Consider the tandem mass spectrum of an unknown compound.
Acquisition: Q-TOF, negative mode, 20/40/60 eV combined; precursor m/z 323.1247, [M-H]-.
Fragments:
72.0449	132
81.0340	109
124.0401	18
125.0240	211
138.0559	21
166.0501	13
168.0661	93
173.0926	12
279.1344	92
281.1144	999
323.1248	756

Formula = C15H20N2O6
Groups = carboxylic acid, amide, morpholine, furan
Name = 2-(N-{[4-(2-methylfuran-3-carbonyl)morpholin-2-yl]methyl}acetamido)acetic acid
Smiles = CC(=O)N(CC(=O)O)CC1CN(C(=O)c2ccoc2C)CCO1
